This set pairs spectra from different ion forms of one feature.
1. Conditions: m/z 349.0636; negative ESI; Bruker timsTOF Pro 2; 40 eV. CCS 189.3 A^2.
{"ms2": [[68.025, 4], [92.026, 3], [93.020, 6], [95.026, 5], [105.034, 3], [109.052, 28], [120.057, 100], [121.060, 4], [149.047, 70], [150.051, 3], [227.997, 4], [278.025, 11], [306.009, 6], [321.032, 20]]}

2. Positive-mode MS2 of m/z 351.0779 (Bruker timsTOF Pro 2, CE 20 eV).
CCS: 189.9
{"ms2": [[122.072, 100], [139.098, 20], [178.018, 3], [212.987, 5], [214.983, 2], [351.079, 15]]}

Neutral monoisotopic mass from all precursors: 350.0709 from 349.0636 as [M-H]-; 350.0706 from 351.0779 as [M+H]+.
Q: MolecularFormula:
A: C16H16Cl2N4O
Q: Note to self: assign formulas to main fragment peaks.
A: from the [M-H]- precursor, 321.032 C14H11Cl2N4O-, 149.047 C6H5N4O-, 120.057 C6H6N3-, 109.052 C4H5N4-, 93.020 C3HN4-
Q: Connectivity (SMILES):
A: O=C(NC1(c2nnc[nH]2)CCC1)C1CC1c1ccc(Cl)c(Cl)c1
